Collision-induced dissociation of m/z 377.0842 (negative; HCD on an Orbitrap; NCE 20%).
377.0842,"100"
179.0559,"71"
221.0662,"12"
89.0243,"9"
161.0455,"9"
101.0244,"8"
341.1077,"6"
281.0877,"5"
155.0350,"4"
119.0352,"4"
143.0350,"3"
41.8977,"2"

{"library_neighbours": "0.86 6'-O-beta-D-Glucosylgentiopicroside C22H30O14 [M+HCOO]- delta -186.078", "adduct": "[M+Cl]-", "neutral_mass": "342.1162", "formula": "C12H22O11", "smiles": "O=CC(O)C(O)C(O)C(O)COC1OC(CO)C(O)C(O)C1O", "name": "Melibiose, pure"}
